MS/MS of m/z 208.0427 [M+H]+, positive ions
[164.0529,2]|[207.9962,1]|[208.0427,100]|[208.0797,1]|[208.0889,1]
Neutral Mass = 207.0354
Candidate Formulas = C10H9NO2S (+0.1 ppm), C4H8F3NO5 (-0.2 ppm), C8H3F2N5 (-1.1 ppm), C5H10ClN5S (+4.2 ppm)
Formula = C10H9NO2S
Smiles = Cc1ccnc2sc(C(=O)O)c(C)c12
Instrument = Orbitrap ID-X
Collision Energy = NCE 20
